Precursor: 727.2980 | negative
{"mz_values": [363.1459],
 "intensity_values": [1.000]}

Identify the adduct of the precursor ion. [2M-H]-. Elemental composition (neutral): C20H20N4O3. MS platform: Bruker timsTOF Pro 2. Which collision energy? 20 eV. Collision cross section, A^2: 277.4.
